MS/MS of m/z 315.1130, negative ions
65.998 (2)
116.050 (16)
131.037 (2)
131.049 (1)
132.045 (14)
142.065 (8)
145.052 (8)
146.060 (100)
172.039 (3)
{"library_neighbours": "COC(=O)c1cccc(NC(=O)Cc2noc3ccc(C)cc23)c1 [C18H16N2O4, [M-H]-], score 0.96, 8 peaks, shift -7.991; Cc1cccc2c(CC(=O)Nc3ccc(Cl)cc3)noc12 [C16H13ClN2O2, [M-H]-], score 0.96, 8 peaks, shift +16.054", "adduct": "[M-H]-", "formula": "C20H16N2O2", "rdbe": "14", "groups": "amide, benzene ring", "smiles": "Cc1ccc2onc(CC(=O)Nc3ccc4ccccc4c3)c2c1", "instrument": "Orbitrap ID-X", "collision_energy": "NCE 60"}
